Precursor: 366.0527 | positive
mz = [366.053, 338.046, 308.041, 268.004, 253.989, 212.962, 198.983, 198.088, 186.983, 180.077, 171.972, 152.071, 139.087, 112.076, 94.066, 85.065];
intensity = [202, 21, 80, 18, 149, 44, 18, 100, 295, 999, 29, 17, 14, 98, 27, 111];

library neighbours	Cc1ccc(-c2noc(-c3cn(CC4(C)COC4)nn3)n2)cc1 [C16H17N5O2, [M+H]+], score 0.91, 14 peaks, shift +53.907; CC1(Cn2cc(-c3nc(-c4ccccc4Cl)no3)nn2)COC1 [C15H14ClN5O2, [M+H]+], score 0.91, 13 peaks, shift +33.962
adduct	[M+H]+
formula	C15H13Cl2N5O2
fragments	212.962 C8H3Cl2N2O+; 186.983 C7H5Cl2N2+; 85.065 C5H9O+
name	3-(2,6-dichlorophenyl)-5-{1-[(3-methyloxetan-3-yl)methyl]-1H-1,2,3-triazol-4-yl}-1,2,4-oxadiazole
smiles	CC1(Cn2cc(-c3nc(-c4c(Cl)cccc4Cl)no3)nn2)COC1
instrument	Bruker timsTOF Pro 2
collision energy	20 eV
ccs	184.8
